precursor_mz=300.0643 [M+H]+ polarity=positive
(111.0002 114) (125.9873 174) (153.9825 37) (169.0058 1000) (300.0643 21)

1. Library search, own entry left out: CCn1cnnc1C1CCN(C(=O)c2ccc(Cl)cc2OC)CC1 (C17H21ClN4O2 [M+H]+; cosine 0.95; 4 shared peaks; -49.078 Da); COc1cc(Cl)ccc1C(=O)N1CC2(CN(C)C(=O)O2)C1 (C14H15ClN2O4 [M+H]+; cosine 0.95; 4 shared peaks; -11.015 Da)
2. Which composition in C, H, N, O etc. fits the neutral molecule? C13H14ClNO5
3. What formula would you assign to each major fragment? 169.0058 C8H6ClO2+, 153.9825 C7H3ClO2+, 125.9873 C6H3ClO+, 111.0002 C6H4Cl+
4. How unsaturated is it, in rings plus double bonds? 7
5. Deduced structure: C1(C(=O)O)CN(C(=O)c2ccc(Cl)cc2OC)CCO1
6. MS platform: Bruker timsTOF Pro 2
7. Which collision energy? stepped 20/40/60 eV
8. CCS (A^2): 162.5
